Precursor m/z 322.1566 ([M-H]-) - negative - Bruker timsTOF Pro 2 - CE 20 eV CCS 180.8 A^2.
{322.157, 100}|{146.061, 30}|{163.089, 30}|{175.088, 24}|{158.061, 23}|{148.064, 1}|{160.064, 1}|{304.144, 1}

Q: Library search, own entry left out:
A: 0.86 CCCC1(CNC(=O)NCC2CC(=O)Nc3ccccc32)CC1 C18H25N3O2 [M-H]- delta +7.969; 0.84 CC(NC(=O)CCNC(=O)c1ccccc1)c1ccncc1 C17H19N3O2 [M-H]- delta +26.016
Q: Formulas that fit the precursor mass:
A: C10H23FN7O2P (+1.2 ppm), C14H24F3N3S (-1.3 ppm), C19H21N3O2 (+1.5 ppm), C16H25N3O2S (-8.9 ppm), C14H19F2N7 (-9.7 ppm); 28 CHNOPSFCl formulas within 10 ppm
Q: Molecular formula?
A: C19H21N3O2
Q: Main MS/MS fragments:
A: 175.088 C10H11N2O-, 163.089 C9H11N2O-, 146.061 C9H8NO-
Q: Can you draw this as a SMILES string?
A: CC(NC(=O)CCC1Cc2ccccc2NC1=O)c1ccncc1
